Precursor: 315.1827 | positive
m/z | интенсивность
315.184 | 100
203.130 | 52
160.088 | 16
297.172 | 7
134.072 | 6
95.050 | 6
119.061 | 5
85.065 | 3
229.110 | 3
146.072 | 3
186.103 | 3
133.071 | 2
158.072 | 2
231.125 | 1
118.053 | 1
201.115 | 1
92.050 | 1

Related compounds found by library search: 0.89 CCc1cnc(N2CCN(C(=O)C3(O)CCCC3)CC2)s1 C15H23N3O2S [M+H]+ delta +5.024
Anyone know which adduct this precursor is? [M+H]+
Write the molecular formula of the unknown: C17H22N4O2
Formula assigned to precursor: C17H23N4O2+
Which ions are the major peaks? 297.172 C17H21N4O+, 203.130 C11H15N4+, 160.088 C9H10N3+, 134.072 C7H8N3+, 95.050 C6H7O+
Give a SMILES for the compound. C1CCCC1(O)C(=O)N1CCN(c2nc3ccccc3[nH]2)CC1
Instrument: Bruker timsTOF Pro 2
CE: 20/40/60 eV combined
CCS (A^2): 175.1
